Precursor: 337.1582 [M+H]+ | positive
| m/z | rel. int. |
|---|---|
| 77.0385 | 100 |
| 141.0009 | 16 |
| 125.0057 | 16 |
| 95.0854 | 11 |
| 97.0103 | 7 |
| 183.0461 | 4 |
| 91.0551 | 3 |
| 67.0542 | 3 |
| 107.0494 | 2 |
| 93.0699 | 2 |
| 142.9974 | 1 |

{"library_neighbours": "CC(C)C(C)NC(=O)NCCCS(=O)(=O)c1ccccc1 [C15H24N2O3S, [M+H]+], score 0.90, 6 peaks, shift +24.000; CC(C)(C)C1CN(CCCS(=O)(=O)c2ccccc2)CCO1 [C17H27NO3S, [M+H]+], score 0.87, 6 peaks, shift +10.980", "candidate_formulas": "C17H24N2O3S (+0.5 ppm), C25H20O (-1.5 ppm), C15H26FO5P (+2.2 ppm), C18H25O4P (+5.6 ppm), C19H22F2O3 (-8.3 ppm); 50 CHNOPSFCl formulas within 10 ppm", "formula": "C17H24N2O3S", "precursor_ion": "C17H25N2O3S+", "name": "1-[3-(benzenesulfonyl)propyl]-3-{bicyclo[2.2.1]heptan-2-yl}urea", "smiles": "O=C(NCCCS(=O)(=O)c1ccccc1)NC1CC2CCC1C2", "instrument": "Bruker timsTOF Pro 2", "collision_energy": "60 eV", "ccs": "182.7"}
